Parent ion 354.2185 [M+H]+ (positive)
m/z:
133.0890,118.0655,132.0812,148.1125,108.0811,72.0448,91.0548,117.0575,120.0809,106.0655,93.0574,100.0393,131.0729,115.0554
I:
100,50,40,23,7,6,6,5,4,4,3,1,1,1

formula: C21H27N3O2
fragments: 148.1125 C10H14N+, 133.0890 C9H11N+, 132.0812 C9H10N+, 118.0655 C8H8N+, 117.0575 C8H7N+, 108.0811 C7H10N+, 91.0548 C7H7+, 72.0448 C3H6NO+
smiles: Cc1ccc(NC(=O)CN(C)C(=O)CNc2ccccc2C(C)C)cc1
instrument: Bruker timsTOF Pro 2
collision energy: 60 eV
ccs: 191.6
